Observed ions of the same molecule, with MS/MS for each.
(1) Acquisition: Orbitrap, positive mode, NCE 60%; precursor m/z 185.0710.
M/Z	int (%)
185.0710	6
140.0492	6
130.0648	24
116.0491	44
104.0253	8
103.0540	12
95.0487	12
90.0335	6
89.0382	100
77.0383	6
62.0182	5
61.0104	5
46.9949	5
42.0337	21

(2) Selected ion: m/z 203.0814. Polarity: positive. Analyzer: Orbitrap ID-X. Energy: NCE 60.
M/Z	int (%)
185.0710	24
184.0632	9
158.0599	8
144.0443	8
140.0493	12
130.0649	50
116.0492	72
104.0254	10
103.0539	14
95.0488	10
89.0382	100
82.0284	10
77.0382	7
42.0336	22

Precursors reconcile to 202.0743 from 185.0710 as [M+H-H2O]+, 202.0741 from 203.0814 as [M+H]+.
Formula: C11H10N2O2
Fragments: from the [M+H]+ precursor, 185.0710 C11H9N2O+; 140.0493 C10H6N+; 104.0254 C7H4O+; 95.0488 C6H7O+; 89.0382 C7H5+
Smiles: Cc1ccn(-c2ccccc2C(=O)O)n1
